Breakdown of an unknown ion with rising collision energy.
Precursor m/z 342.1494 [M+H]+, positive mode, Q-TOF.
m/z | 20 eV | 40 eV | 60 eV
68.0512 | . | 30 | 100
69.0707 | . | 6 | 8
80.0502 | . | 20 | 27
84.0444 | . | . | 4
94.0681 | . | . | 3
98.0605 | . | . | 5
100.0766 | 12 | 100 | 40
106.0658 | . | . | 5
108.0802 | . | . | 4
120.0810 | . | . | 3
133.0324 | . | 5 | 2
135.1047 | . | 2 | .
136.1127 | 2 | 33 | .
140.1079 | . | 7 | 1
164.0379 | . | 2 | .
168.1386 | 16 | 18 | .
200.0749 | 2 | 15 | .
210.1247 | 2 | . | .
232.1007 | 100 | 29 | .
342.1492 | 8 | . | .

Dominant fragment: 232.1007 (C10H18NO3S+) at low energy, 68.0512 (C4H6N+) at high energy.
Fragments	232.1007 C10H18NO3S+; 200.0749 C9H14NO2S+; 100.0766 C5H10NO+; 80.0502 C5H6N+; 68.0512 C4H6N+
Formula	C15H23N3O4S
Smiles	COC1CC(c2nc(C3CC3)no2)N(S(=O)(=O)CCC2CC2)C1
